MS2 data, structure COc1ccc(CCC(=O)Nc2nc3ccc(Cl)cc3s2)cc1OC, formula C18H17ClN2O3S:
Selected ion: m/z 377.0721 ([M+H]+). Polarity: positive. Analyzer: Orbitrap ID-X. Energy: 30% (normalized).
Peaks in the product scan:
151.075 = 211, 184.994 = 999
